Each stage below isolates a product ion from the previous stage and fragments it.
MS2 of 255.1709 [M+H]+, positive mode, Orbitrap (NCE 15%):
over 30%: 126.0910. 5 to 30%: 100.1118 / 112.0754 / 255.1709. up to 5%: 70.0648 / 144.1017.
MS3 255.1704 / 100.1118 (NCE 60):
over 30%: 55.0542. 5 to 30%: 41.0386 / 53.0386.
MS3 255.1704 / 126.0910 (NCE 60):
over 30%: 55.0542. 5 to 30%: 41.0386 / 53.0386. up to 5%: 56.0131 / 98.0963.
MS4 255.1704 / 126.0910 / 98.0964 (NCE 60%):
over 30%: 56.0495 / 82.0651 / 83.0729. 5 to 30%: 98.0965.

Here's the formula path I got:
C13H23N2O3+, minus C7H9NO3 gives C6H14N+
C13H23N2O3+, minus C6H11NO2 gives C7H12NO+, minus CO gives C6H12N+
formula	C13H22N2O3
smiles	CC1CCCCN1C(=O)N(CCC(=O)O)C1CC1
